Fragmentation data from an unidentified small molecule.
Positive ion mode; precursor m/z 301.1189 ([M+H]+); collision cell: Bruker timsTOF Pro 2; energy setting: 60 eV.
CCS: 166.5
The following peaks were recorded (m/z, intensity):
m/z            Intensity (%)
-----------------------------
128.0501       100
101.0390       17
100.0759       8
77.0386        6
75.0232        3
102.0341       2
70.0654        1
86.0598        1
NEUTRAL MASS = 300.1110
PRECURSOR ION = C16H17N2O4+
FRAGMENTS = 128.0501 C9H6N+, 100.0759 C5H10NO+, 77.0386 C6H5+
DIAGNOSTIC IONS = 100.0759 = methylene-morpholinium, 77.0386 = phenyl
FORMULA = C16H16N2O4
RDBE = 10
GROUPS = ester; amide; benzene ring; pyridine; morpholine
SMILES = C1CN(C(=O)COC(=O)c2ccc3ccccc3n2)CCO1
